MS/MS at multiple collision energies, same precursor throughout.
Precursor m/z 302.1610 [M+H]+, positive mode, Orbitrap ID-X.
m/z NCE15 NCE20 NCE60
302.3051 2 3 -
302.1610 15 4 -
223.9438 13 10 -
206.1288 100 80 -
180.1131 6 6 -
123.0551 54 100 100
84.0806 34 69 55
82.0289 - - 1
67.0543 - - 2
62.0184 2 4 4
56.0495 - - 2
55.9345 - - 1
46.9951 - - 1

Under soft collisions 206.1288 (C11H16N3O+) leads; under hard collisions 123.0551 (C6H7N2O+) leads.
MS2 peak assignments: 206.1288 C11H16N3O+; 123.0551 C6H7N2O+; 84.0806 C5H10N+. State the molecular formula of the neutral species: C15H19N5O2. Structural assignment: Cc1n[nH]c(C)c1C(=O)N1CCCC(Oc2cnccn2)C1. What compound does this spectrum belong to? (3,5-dimethyl-1H-pyrazol-4-yl)(3-(pyrazin-2-yloxy)piperidin-1-yl)methanone.
